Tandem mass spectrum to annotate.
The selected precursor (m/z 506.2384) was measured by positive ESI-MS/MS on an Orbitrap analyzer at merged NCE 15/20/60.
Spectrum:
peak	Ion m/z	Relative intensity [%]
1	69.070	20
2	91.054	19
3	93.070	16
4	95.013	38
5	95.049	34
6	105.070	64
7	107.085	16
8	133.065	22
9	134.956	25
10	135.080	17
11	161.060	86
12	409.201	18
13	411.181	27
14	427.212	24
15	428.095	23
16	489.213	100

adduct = [M+NH4]+
formula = C26H32O9
smiles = CC1(C)OC(=O)CC(O)C2(C)C1CC(=O)C1(C)C2C(O)CC2(C)C(c3ccoc3)OC(=O)C3OC321
reported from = Clausena excavata
